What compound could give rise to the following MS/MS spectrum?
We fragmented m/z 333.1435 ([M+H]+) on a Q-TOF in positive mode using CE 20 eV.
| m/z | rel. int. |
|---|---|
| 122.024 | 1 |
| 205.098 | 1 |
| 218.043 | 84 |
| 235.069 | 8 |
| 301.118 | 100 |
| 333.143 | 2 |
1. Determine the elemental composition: C15H19F3N2O3
2. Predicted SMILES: COC1(CNC(=O)c2cccnc2OC(C)C(F)(F)F)CCC1
3. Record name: N-[(1-methoxycyclobutyl)methyl]-2-[(1,1,1-trifluoropropan-2-yl)oxy]pyridine-3-carboxamide
